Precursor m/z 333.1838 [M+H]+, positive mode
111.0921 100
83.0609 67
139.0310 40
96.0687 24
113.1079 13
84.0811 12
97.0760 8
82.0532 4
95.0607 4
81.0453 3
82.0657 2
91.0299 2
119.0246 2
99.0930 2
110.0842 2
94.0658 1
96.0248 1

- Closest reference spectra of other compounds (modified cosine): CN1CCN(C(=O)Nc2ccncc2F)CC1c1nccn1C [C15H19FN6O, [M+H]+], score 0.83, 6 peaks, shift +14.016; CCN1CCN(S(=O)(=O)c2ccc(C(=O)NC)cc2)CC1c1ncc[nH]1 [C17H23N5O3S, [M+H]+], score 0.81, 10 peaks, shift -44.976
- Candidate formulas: C16H21FN6O (+1.3 ppm), C13H22F2N6O2 (-2.1 ppm), C11H21F5N6 (+5.2 ppm), C10H26ClFN6O3 (+7.9 ppm), C15H28F4OS (-9.6 ppm); 34 CHNOPSFCl formulas within 10 ppm
- What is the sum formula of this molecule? C16H21FN6O
- Annotation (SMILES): CCN1CCN(C(=O)Nc2ccncc2F)CC1c1nccn1C
- Which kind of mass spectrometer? Bruker timsTOF Pro 2
- Energy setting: 60 eV
- CCS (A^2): 176.3
